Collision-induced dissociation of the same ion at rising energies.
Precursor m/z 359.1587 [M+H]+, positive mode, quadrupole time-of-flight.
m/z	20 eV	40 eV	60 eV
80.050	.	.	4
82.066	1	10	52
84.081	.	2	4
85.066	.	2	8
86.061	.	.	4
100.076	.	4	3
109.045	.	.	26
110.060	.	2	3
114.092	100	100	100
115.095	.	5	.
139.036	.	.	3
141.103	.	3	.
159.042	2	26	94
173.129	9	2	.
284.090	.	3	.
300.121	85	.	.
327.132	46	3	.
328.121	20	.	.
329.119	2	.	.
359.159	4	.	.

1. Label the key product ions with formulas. 327.132 C16H18F3N2O2+; 300.121 C15H17F3NO2+; 159.042 C8H6F3+; 114.092 C6H12NO+; 82.066 C5H8N+
2. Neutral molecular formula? C17H21F3N2O3
3. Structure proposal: CNC(=O)C1(COC)CCCN1C(=O)Cc1ccccc1C(F)(F)F
